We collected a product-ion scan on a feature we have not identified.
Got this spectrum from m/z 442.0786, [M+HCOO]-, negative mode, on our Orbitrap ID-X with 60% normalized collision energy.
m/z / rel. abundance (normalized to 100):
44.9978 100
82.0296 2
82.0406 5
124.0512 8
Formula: C18H15ClF3N3O2
Name: Mefentrifluconazole
Smiles: c1(C(C)(O)Cn2cncn2)ccc(Oc2ccc(Cl)cc2)cc1C(F)(F)F
